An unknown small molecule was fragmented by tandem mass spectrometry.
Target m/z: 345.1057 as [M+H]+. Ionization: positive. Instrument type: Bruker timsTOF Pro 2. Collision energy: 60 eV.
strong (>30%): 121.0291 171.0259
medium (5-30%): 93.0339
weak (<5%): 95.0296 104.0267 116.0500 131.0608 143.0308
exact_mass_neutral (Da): 344.0972
Formula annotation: C18H14F2N2O3
Which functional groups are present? amide; benzene ring
Assigned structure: Cc1ncc(-c2ccc(NC(=O)c3ccc(OC(F)F)cc3)cc2)o1
Assigned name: 4-(difluoromethoxy)-N-[4-(2-methyl-1,3-oxazol-5-yl)phenyl]benzamide
